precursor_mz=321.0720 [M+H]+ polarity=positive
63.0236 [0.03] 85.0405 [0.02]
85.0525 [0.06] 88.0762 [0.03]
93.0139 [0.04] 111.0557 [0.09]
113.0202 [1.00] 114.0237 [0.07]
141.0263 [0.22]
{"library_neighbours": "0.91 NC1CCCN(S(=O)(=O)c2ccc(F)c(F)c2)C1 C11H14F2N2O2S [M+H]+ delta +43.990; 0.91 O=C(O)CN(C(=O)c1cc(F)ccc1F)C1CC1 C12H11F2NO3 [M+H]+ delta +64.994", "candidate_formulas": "C10H9ClN10O (-0.7 ppm), C12H14F2N2O4S (+1.5 ppm), C12H17ClF4OS (+7.0 ppm), C13H21O3PS2 (-7.0 ppm), C11H17F4O2PS (+7.6 ppm); 92 CHNOPSFCl formulas within 10 ppm", "formula": "C12H14F2N2O4S", "rdbe": "6", "groups": "lactam, methoxy, sulfonamide, benzene ring, aryl fluoride", "smiles": "c1(F)cc(S(=O)(=O)N2CC(=O)N(CCOC)C2)ccc1F", "name": "1-(3,4-difluorobenzenesulfonyl)-3-(2-methoxyethyl)imidazolidin-4-one", "instrument": "Bruker timsTOF Pro 2", "collision_energy": "60 eV", "ccs": "166.9"}
